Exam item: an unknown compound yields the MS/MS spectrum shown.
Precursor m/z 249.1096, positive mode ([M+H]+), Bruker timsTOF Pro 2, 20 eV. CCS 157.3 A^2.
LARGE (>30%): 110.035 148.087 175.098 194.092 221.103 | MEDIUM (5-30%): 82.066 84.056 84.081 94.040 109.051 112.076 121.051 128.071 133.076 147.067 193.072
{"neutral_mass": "248.1022", "precursor_ion": "C10H13N6O2+", "fragments": "128.071 C6H10NO2+; 112.076 C6H10NO+; 84.081 C5H10N+; 82.066 C5H8N+", "diagnostic_ions": "84.081 = tetrahydropyridinium (piperidine type)", "formula": "C10H12N6O2", "smiles": "O=C(O)C1CCN(c2cncc3nnnn23)CC1"}
